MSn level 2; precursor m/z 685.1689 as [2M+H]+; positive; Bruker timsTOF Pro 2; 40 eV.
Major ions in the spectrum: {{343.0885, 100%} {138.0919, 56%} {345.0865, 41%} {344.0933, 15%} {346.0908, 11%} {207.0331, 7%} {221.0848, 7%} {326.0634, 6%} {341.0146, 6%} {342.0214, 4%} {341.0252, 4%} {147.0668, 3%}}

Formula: C15H19ClN2O3S
Smiles: Cc1c(Cl)cccc1S(=O)(=O)NC1CCC(=O)NC12CCC2
